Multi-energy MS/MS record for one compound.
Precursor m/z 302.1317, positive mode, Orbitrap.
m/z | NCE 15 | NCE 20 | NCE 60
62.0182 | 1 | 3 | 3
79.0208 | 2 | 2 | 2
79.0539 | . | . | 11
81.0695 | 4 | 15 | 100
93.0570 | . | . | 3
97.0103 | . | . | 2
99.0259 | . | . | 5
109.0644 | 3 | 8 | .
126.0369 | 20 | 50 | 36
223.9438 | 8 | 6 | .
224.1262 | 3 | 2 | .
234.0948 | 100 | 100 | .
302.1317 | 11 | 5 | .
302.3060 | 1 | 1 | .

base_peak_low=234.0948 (C13H16NOS+); base_peak_high=81.0695 (C6H9+)
ADDUCT	[M+H]+
FRAGMENTS	234.0948 C13H16NOS+, 126.0369 C6H8NS+, 81.0695 C6H9+, 79.0539 C6H7+
FORMULA	C16H19N3OS
SMILES	O=C(NCC(c1ccsc1)n1cccn1)C1CC=CCC1
